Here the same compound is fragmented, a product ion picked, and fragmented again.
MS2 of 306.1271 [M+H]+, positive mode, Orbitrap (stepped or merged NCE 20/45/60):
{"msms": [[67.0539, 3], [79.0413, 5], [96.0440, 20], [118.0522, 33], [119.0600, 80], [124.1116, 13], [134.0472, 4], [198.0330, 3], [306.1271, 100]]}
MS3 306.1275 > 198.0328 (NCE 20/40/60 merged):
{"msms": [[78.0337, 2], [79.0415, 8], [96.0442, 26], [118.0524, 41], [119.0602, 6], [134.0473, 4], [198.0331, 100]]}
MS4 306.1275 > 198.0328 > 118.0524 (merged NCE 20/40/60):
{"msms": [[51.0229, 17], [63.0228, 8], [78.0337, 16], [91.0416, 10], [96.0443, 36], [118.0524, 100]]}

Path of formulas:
C15H20N3O2S+ -(C8H12)-> C7H8N3O2S+ -(H2NO2S)-> C7H6N2+
Which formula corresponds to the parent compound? C15H19N3O2S. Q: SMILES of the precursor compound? O=S(=O)(c1cnc2ccccn12)N1CCCC(C2CC2)C1.
